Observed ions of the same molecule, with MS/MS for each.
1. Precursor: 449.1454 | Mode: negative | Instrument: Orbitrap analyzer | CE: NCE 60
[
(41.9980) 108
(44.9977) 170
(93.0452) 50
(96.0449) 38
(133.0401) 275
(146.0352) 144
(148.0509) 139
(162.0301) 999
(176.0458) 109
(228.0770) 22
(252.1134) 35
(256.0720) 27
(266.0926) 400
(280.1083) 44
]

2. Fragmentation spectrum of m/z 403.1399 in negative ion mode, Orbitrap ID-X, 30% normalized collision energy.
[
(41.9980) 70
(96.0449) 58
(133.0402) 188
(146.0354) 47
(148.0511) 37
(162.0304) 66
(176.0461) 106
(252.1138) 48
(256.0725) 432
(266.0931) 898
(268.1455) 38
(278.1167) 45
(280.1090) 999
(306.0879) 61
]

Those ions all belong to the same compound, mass 404.1472 from 449.1454 as [M+HCOO]-; 404.1472 from 403.1399 as [M-H]-.
{"formula": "C22H20N4O4", "fragments": "from the [M+HCOO]- precursor, 266.0926 C15H12N3O2-; 176.0458 C8H6N3O2-; 162.0301 C7H4N3O2-; 148.0509 C7H6N3O-; 146.0352 C7H4N3O-", "smiles": "O=C(Cn1c(=O)n(CCc2ccccc2)c(=O)c2ncccc21)NCc1ccco1"}
